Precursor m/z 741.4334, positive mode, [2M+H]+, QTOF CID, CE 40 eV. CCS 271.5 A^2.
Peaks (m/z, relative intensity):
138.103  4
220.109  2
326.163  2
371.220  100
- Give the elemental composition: C19H26N6O2
- Write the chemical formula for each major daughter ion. 371.220 C19H27N6O2+, 138.103 C7H12N3+
- Annotation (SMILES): CCN1C(=O)CC(C(=O)N2CCC(c3cn[nH]c3)CC2)C1c1nccn1C
